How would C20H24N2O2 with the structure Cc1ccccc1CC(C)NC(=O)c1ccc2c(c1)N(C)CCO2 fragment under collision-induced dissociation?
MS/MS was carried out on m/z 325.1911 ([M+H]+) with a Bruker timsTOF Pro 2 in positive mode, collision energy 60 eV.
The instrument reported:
105.0706 1.00 [C8H9+]
120.0816 0.31 [C8H10N+]
77.0398 0.16 [C6H5+]
120.0451 0.15 [C7H6NO+]
148.0764 0.14 [C9H10NO+]
103.0549 0.13 [C8H7+]
79.0551 0.12 [C6H7+]
135.0686 0.11 [C8H9NO+]
150.0919 0.09 [C9H12NO+]
91.0550 0.04 [C7H7+]
133.0529 0.03 [C8H7NO+]
92.0503 0.03 [C6H6N+]
94.0659 0.03 [C6H8N+]
106.0659 0.03 [C7H8N+]
122.0608 0.02 [C7H8NO+]
176.0709 0.02 [C10H10NO2+]
Collision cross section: 178.2
